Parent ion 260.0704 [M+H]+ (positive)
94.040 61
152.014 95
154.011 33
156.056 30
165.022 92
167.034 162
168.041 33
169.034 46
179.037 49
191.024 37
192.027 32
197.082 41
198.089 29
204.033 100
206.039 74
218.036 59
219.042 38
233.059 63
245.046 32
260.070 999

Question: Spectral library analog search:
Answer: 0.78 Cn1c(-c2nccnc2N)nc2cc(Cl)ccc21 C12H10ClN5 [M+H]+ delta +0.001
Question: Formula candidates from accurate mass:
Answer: C12H10ClN5 (+2.5 ppm), C6H14FN3O5S (-2.7 ppm), C12H9F4NO (+4.2 ppm), C12H12F3NS (-4.4 ppm), C15H8F3N (+8.6 ppm); 34 CHNOPSFCl formulas within 10 ppm
Question: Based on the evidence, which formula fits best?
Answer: C12H10ClN5
Question: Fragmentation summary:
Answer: 245.046 C11H8ClN5+, 165.022 C8H6ClN2+, 152.014 C7H5ClN2+, 94.040 C4H4N3+
Question: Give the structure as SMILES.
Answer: Cn1c(-c2nccnc2N)nc2cccc(Cl)c21
Question: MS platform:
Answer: Bruker timsTOF Pro 2
Question: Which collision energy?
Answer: 20/40/60 eV combined
Question: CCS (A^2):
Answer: 152.2
